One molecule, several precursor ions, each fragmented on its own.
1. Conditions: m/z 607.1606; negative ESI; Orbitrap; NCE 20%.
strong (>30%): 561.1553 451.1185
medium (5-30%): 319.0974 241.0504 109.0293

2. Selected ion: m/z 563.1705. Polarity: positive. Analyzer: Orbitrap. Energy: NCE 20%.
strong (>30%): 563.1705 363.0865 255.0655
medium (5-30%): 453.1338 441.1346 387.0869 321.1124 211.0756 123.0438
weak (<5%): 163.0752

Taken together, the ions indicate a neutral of 562.1624 from 607.1606 as [M+HCOO]-; 562.1632 from 563.1705 as [M+H]+.
formula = C34H26O8
fragments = from the [M+HCOO]- precursor, 561.1553 C34H25O8-; 451.1185 C28H19O6-; 319.0974 C20H15O4-; 241.0504 C14H9O4-; 109.0293 C6H5O2-
np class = Shikimates and Phenylpropanoids; Isoflavonoids; 2-arylbenzofurans
smiles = c12cc(O)ccc1cc(-c1cc(O)c3c(c1)OC1(c4ccc(O)cc4O)Oc4cc(O)ccc4C4CC(C)=CC3C41)o2
name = Albanol A
